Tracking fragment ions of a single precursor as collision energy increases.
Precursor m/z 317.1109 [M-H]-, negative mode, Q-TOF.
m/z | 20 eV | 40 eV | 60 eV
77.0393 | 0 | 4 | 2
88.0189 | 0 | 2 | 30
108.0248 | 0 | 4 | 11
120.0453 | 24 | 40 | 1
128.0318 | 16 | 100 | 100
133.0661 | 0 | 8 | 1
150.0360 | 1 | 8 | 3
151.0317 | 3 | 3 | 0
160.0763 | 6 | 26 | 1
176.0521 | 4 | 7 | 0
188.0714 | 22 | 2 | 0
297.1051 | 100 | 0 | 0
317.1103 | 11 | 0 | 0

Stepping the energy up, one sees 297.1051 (C17H14FN2O2-) lose its lead to 128.0318 (C6H4F2N-).
- Formula: C17H16F2N2O2
- What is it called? N-(2,6-difluorophenyl)-4-(phenylformamido)butanamide
- Structure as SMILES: O=C(CCCNC(=O)c1ccccc1)Nc1c(F)cccc1F
